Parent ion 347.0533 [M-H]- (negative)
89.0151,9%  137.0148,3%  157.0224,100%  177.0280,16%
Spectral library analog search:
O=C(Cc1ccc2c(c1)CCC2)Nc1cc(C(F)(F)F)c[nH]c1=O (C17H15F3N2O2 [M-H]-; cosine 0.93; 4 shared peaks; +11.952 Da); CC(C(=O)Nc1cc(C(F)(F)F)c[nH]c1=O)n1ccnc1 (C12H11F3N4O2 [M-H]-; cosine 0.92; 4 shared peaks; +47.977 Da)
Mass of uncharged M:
348.0601
Formulas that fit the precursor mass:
C24H12OS (-0.9 ppm), C13H12ClF3N4O2 (+1.4 ppm), C10H9N10O3P (+2.6 ppm), C10H19Cl2FN4O2S (+4.6 ppm); 124 CHNOPSFCl formulas within 10 ppm
Identify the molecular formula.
C13H12ClF3N4O2
Give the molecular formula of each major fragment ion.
177.0280 C6H4F3N2O-
DBE:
8
Resolved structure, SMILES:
n1(CC(=O)Nc2cc(C(F)(F)F)c[nH]c2=O)nc(C)c(Cl)c1C
Instrument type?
Bruker timsTOF Pro 2
Collision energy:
60 eV
Collision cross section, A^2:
175.8
